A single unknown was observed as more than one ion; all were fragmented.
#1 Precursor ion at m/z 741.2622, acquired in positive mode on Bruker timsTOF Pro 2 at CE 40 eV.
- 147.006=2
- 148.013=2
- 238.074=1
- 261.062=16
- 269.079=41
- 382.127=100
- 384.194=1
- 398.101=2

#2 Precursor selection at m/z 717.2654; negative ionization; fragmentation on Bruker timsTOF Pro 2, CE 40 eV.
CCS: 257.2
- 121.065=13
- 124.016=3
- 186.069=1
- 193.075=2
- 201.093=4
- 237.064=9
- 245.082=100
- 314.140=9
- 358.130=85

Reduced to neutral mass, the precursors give 359.1365 from 741.2622 as [2M+Na]+; 359.1363 from 717.2654 as [2M-H]-.
FORMULA: C19H21NO6
FRAGMENTS: from the [2M+Na]+ precursor, 382.127 C19H21NNaO6+
SMILES: Cc1ccc(OCc2ccc(C(=O)N3CCOCC3C(=O)O)o2)c(C)c1
